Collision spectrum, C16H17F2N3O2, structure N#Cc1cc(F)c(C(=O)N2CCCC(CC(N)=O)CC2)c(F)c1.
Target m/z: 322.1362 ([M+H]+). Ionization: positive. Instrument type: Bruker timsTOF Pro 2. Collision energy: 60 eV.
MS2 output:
Mass | RA | annotation
88.019 | 10 | 
111.005 | 3 | C6HF2+
138.016 | 22 | C7H2F2N+
166.010 | 100 | C8H2F2NO+
166.022 | 16 | 
CCS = 171.8
